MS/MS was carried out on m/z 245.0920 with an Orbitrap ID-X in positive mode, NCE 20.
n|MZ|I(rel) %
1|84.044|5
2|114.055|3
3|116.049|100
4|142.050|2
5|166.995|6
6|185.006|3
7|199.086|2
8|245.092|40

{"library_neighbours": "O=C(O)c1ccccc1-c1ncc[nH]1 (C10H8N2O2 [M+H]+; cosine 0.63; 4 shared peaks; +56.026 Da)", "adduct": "[M+H]+", "neutral_mass": "244.0848", "formula": "C13H12N2O3", "smiles": "N#Cc1cccc(CN2C(=O)CCC2C(=O)O)c1"}
